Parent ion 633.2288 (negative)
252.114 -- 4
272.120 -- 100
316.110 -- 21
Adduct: [2M-H]-
Formula: C16H16FN3O3
Fragments: 316.110 C16H15FN3O3-; 272.120 C15H15FN3O-; 252.114 C15H14N3O-
Smiles: O=C(O)Cc1ccc(NC(=O)c2cnn3c2CCCC3)cc1F
Instrument: Bruker timsTOF Pro 2
Collision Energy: stepped 20/40/60 eV
Ccs: 289.1
